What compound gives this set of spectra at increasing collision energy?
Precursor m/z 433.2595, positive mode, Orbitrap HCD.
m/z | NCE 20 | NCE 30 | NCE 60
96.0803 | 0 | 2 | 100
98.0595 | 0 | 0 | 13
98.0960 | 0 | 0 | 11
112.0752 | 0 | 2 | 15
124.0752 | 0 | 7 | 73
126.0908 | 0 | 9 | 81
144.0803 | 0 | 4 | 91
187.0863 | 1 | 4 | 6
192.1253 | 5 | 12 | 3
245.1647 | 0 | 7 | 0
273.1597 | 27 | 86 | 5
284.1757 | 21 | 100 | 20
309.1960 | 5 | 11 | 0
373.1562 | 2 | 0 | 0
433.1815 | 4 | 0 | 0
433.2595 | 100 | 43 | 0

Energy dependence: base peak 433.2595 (C26H33N4O2+) at low CE -> 96.0803 (C6H10N+) at high CE.
What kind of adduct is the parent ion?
[M+H]+
Main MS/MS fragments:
284.1757 C17H22N3O+; 273.1597 C16H21N2O2+; 192.1253 C11H16N2O+; 144.0803 C10H10N+; 126.0908 C7H12NO+; 124.0752 C7H10NO+; 112.0752 C6H10NO+; 98.0960 C6H12N+
Elemental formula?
C26H32N4O2
Inferred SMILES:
Cc1cc(C)cc(NC(=O)CN2CCC(C(=O)NCCc3c[nH]c4ccccc34)CC2)c1
